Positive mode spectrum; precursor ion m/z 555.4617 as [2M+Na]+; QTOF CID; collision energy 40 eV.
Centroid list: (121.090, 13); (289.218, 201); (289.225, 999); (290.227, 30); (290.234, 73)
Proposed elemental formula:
C16H30N2O
Exercise: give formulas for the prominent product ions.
289.225 C16H30N2NaO+
Enter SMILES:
CC1(C)CC(NCCC2CCC(=O)N2)CC(C)(C)C1
